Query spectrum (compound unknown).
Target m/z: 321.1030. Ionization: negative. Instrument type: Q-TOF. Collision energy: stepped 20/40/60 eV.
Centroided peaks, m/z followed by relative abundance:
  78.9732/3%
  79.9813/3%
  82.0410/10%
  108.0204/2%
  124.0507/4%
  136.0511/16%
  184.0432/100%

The [M-H]- assignment implies a neutral mass of 321.1030 + 1.0073 = 322.1103 Da.
formula_candidates=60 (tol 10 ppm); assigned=C14H18N4O3S; error=+1.0 ppm; rdbe=8
Assign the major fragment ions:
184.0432 C8H10NO2S-, loss of C6H7N3O
136.0511 C6H6N3O-, loss of C8H11NO2S
124.0507 C5H6N3O-, loss of C9H11NO2S
82.0410 C3H4N3-, loss of C11H13NO3S
78.9732 HNO2S-, loss of C14H16N3O
Substructure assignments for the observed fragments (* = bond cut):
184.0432 *NS(=O)(=O)c1ccccc1CC
136.0511 *CCC(=O)Nc1ncc[nH]1
124.0507 *CC(=O)Nc1ncc[nH]1
82.0410 *Nc1ncc[nH]1
Identified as CCc1ccccc1S(=O)(=O)NCCC(=O)Nc1ncc[nH]1 (molecular formula C14H18N4O3S).
